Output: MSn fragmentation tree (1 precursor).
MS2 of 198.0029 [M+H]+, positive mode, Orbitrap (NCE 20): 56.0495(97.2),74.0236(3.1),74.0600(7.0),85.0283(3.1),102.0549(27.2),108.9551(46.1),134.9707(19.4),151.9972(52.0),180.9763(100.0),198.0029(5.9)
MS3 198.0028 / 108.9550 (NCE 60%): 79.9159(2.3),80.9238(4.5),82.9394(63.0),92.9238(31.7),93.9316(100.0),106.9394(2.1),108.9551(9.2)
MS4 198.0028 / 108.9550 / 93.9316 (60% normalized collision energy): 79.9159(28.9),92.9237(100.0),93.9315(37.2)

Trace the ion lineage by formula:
C5H12NO2Se+, minus C3H7NO2 gives C2H5Se+, minus CH3 gives CH2Se+
{"formula": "C5H11NO2Se", "class": "Carboxylic acids and derivatives / Amino acids, peptides, and analogues", "smiles": "C[Se]CCC(N)C(=O)O", "name": "L-selenomethionine", "reported_from": "Homo sapiens, Allium sativum"}
